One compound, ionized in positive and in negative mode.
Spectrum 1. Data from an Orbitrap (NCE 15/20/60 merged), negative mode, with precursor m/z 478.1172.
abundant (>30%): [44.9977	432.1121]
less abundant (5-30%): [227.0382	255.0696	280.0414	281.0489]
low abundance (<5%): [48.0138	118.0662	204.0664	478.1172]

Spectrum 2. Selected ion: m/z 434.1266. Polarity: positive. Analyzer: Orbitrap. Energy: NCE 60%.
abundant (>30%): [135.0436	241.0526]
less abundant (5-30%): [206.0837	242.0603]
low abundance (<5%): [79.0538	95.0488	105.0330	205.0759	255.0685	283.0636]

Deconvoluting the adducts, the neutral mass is 433.1190 from 478.1172 as [M+HCOO]-, 433.1193 from 434.1266 as [M+H]+.
formula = C24H20ClN3O3
fragments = from the [M+HCOO]- precursor, 432.1121 C24H19ClN3O3-, 281.0489 C16H10ClN2O-, 255.0696 C15H12ClN2-, 227.0382 C13H8ClN2-, 44.9977 CHO2-
smiles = c1(-c2nc3ccccn3c2CCC(=O)NCc2ccc3c(c2)OCO3)ccc(Cl)cc1
name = N-[(2H-1,3-BENZODIOXOL-5-YL)METHYL]-3-[2-(4-CHLOROPHENYL)IMIDAZO[1,2-A]PYRIDIN-3-YL]PROPANAMIDE
